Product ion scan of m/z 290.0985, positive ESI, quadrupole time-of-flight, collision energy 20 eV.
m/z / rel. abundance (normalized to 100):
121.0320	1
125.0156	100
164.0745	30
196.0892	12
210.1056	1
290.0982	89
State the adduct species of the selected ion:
[M+H]+
Computed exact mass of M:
289.0903
Which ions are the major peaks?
196.0892 C11H15ClN+; 164.0745 C6H14NO2S+; 125.0156 C7H6Cl+
Precursor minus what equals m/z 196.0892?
C2H6O2S
Which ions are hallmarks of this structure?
125.0156 = chlorobenzyl
Anyone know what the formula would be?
C13H20ClNO2S
Ring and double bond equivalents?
4
Detected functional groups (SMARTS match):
tertiary amine; benzene ring; aryl chloride
Translate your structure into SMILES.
CCN(Cc1ccccc1Cl)C(C)CS(C)(=O)=O
